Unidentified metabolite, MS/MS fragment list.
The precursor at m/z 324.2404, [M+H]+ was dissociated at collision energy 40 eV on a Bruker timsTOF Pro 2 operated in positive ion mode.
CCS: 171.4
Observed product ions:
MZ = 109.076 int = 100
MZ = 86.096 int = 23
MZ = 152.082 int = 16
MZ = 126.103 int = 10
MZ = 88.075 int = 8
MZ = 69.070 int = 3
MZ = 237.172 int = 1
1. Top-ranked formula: C16H29N5O2
2. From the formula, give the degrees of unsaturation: 5
3. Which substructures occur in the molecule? tertiary amine; urea; morpholine; pyrazole
4. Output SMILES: CCC(C)(CNC(=O)NCCc1cnn(C)c1)N1CCOCC1
5. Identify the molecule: 3-[2-(1-methyl-1H-pyrazol-4-yl)ethyl]-1-[2-methyl-2-(morpholin-4-yl)butyl]urea
